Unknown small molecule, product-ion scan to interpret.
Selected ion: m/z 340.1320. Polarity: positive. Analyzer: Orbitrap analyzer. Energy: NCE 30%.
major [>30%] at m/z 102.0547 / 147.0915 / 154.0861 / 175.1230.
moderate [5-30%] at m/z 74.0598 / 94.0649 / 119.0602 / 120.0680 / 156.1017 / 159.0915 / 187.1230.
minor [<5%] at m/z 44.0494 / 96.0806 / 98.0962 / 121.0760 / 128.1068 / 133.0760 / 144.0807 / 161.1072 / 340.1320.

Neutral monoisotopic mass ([M+H]+): 340.1320 - 1.0073 = 339.1247 Da
Of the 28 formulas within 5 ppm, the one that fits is C15H21N3O4S (-1.6 ppm, RDBE 7).
Reading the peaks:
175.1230 C11H15N2+, loss of C4H7NO4S
156.1017 C8H14NO2+, loss of C7H8N2O2S
154.0861 C8H12NO2+, loss of C7H10N2O2S
147.0915 C9H11N2+, loss of C6H11NO4S
102.0547 C4H8NO2+, loss of C11H14N2O2S
The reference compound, COC(=O)CN1CCC(N2c3ccccc3N(C)S2(=O)=O)CC1, has the formula C15H21N3O4S.
